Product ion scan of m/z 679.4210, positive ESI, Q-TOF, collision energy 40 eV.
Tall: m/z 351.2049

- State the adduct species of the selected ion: [2M+Na]+
- MONOISOTOPIC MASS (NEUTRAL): 328.2151
- What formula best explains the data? C20H28N2O2
- Assign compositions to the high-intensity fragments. 351.2049 C20H28N2NaO2+
- Ring/double-bond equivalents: 8
